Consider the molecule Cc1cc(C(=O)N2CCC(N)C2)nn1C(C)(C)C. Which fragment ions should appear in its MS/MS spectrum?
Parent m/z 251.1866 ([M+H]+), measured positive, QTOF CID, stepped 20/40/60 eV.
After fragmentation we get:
mz 70.0655 h 16 assignment C4H8N+; mz 87.0921 h 9 assignment C4H11N2+
mz 109.0401 h 66 assignment C5H5N2O+; mz 149.0826 h 11 assignment C7H9N4+
mz 177.1140 h 2 assignment C9H13N4+; mz 178.0997 h 4 assignment C9H12N3O+
mz 195.1249 h 100 assignment C9H15N4O+; mz 251.1872 h 48 assignment C13H23N4O+
